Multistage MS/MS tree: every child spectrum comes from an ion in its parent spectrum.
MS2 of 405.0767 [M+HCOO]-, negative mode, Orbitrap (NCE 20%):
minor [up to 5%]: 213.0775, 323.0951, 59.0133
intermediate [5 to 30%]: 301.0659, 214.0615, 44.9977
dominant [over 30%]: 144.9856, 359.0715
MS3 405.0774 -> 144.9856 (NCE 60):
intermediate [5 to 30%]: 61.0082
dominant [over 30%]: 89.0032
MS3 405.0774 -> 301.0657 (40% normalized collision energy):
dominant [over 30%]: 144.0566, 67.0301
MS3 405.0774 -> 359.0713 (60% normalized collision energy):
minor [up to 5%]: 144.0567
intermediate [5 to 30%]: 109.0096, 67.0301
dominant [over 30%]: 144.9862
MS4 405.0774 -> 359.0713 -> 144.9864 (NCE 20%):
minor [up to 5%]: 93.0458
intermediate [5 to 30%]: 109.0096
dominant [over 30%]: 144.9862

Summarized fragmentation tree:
C18H15ClFN4O4- -(C12H12N4O3)-> C6H3ClFO-
C18H15ClFN4O4- -(CH2O2)-> C17H13ClFN4O2- -(C11H10N4O)-> C6H3ClFO-
Formula	C17H14ClFN4O2
Smiles	O=C(COc1ccc(F)cc1Cl)NCc1ccc(-n2ccnc2)nc1
